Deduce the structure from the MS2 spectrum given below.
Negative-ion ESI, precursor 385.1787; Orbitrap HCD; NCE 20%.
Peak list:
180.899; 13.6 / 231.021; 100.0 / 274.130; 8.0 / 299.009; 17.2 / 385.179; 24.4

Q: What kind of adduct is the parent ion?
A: [M+Cl]-
Q: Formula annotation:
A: C20H30O5
Q: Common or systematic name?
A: Andrographolide
Q: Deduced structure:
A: C=C1CCC2C(C)(CO)C(O)CCC2(C)C1CC=C1C(=O)OCC1O
